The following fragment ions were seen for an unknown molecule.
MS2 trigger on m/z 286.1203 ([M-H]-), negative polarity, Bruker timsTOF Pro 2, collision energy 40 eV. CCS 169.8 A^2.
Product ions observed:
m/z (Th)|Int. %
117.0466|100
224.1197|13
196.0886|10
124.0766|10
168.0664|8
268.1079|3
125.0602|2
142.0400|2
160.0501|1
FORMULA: C15H17N3O3
GROUPS: carboxylic acid, amide, pyridine
SMILES: O=C(NC1CCC(C(=O)O)CC1)c1cc2cccnc2[nH]1
NAME: 4-{1H-pyrrolo[2,3-b]pyridine-2-amido}cyclohexane-1-carboxylic acid
